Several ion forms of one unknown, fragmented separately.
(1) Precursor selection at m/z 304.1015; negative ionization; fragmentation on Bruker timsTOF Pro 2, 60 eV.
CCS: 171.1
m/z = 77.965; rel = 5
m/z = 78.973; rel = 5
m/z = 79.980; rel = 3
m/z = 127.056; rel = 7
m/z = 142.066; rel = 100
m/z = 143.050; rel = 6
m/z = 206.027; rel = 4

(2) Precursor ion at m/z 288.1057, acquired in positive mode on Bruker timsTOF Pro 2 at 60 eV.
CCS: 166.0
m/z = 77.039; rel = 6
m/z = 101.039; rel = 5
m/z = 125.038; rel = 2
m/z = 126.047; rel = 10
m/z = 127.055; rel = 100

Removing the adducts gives 305.1088 from 304.1015 as [M-H]-, 305.1090 from 288.1057 as [M+H-H2O]+.
{"formula": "C16H19NO3S", "fragments": "from the [M-H]- precursor, 206.027 C10H8NO2S-, 127.056 C10H7-, 79.980 H2NO2S-, 78.973 HNO2S-, 77.965 NO2S-", "smiles": "O=S(=O)(NCC1CCCC1O)c1cccc2ccccc12"}
